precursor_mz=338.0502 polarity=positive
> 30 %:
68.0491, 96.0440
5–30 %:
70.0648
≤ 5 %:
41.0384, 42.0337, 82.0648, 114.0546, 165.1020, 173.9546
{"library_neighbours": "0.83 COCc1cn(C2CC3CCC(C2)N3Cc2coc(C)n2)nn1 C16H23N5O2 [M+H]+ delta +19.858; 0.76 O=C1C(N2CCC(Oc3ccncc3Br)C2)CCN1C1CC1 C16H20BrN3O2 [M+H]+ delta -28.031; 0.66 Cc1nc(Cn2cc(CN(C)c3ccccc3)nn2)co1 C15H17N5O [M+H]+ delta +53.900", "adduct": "[M+H]+", "formula": "C14H16BrN3O2", "fragments": "96.0440 C5H6NO+; 70.0648 C4H8N+; 68.0491 C4H6N+", "diagnostic_ions": "70.0648 = pyrrolinium (proline/pyrrolidine immonium)", "smiles": "Cc1nc(CN2CCC(Oc3ccncc3Br)C2)co1", "instrument": "Orbitrap ID-X", "collision_energy": "NCE 60%"}
